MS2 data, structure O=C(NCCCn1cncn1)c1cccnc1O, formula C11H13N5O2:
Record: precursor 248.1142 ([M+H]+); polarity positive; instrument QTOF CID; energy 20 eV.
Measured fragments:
179.082 100 C9H11N2O2+
151.051 18 C7H7N2O2+
122.025 11 C6H4NO2+
